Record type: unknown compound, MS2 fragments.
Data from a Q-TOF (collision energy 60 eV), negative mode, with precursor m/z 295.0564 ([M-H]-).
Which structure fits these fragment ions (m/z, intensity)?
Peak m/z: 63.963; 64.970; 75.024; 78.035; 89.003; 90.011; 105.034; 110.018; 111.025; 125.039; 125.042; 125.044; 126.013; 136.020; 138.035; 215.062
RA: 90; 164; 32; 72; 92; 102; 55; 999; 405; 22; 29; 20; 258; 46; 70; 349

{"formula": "C13H13FN2O3S", "smiles": "COc1cc(S(=O)(=O)NCc2ccncc2)ccc1F"}
